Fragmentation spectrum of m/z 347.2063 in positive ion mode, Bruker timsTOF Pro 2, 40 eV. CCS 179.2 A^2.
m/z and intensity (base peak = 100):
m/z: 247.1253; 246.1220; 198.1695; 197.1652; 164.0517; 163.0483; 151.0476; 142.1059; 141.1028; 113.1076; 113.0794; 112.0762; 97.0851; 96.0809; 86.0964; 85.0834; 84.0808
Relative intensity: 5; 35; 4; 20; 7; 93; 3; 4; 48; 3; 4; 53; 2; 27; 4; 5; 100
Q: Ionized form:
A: [M+NH4]+
Q: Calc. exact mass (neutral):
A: 329.1739
Q: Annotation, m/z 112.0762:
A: C6H10NO+
Q: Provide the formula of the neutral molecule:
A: C18H23N3O3
Q: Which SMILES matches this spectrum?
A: O=C(CN1CCOCC1)N1c2ccccc2NC(=O)C12CCCC2
